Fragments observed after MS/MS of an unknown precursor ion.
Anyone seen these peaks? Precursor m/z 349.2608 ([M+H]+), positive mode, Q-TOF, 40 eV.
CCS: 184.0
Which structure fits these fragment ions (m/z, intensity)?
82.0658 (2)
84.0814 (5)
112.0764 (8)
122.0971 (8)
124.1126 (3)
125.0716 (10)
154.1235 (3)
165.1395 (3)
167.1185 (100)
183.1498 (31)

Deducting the [M+H]+ adduct from the precursor gives 349.2608 - 1.0073 = 348.2535 Da.
Q: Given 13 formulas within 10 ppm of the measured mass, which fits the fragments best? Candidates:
C16H33FN4O3 -0.4 ppm, 30%
C19H32N4O2 +2.9 ppm, 100%
C12H29FN10O +7.3 ppm, 100%
Result: C19H32N4O2 (+2.9 ppm, RDBE 6). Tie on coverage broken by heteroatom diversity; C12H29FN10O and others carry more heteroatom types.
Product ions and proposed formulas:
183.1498 C10H19N2O+, loss of C9H14N2O
167.1185 C9H15N2O+, loss of C10H18N2O
165.1395 C10H17N2+, loss of C9H16N2O2
125.0716 C6H9N2O+, loss of C13H24N2O
122.0971 C8H12N+, loss of C11H21N3O2
112.0764 C6H10NO+, loss of C13H23N3O
84.0814 C5H10N+, loss of C14H23N3O2; tetrahydropyridinium (piperidine type)
Parts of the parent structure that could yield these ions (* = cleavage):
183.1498 *N1CCCC(C(=O)NCC2CC2)C1
167.1185 *C(=O)NCC1CCN(C2CC2)C1
122.0971 *CC1CCN(C2CC2)C1
Hence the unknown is C1CCN(C(=O)NCC2CCN(C3CC3)C2)CC1C(=O)NCC1CC1, corresponding to C19H32N4O2.
